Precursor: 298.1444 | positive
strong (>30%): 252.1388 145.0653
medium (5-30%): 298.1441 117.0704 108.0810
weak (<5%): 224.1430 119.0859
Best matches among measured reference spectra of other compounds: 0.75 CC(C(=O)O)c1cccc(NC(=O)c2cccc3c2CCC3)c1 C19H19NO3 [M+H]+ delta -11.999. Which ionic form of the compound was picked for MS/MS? [M+H]+. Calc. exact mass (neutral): 297.1365. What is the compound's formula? C18H19NO3. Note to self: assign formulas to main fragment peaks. 252.1388 C17H18NO+; 224.1430 C16H18N+; 145.0653 C10H9O+; 117.0704 C9H9+; 108.0810 C7H10N+. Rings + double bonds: 10. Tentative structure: Cc1ccc(C)c(CC(=O)Nc2cccc(CC(=O)O)c2)c1. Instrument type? Bruker timsTOF Pro 2. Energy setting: 20 eV. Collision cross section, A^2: 171.8.
